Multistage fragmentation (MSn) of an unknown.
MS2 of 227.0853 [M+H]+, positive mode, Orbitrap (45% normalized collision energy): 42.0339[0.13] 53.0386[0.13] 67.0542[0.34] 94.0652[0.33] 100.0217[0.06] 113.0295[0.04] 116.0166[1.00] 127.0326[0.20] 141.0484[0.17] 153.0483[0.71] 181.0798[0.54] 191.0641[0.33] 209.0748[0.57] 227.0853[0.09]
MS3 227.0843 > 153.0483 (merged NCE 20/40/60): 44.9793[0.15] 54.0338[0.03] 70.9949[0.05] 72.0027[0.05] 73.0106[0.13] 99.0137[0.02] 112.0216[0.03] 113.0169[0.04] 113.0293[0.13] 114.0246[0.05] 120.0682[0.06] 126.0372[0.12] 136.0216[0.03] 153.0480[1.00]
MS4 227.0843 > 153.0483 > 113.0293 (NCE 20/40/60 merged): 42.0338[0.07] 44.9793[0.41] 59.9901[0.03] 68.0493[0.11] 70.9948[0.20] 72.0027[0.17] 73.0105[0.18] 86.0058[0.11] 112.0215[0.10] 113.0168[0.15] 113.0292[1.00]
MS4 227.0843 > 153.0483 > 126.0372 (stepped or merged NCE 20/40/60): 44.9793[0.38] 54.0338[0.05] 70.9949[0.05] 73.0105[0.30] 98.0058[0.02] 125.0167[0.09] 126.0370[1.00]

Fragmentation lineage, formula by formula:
C10H15N2O2S+ -(C3H6O2)-> C7H9N2S+ -(C2H2N)-> C5H7NS+
C10H15N2O2S+ -(C3H6O2)-> C7H9N2S+ -(CHN)-> C6H8NS+
1. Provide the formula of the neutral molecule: C10H14N2O2S
2. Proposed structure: Cc1csc(N2CCCC(C(=O)O)C2)n1
3. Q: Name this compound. 1-(4-methyl-1,3-thiazol-2-yl)piperidine-3-carboxylic acid
